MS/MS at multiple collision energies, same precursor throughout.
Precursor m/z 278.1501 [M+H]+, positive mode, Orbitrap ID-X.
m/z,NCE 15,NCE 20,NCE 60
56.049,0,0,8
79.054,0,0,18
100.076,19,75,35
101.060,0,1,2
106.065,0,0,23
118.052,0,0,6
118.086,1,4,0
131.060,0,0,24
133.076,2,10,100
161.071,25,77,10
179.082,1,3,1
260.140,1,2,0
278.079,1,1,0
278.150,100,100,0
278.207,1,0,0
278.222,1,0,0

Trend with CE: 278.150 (C14H20N3O3+) dominant early, 133.076 (C8H9N2+) dominant late.
1. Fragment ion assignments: 161.071 C9H9N2O+, 133.076 C8H9N2+, 131.060 C8H7N2+, 106.065 C7H8N+, 100.076 C5H10NO+
2. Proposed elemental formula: C14H19N3O3
3. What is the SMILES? O=C(O)CCCCNC(=O)C1CCc2ncncc2C1
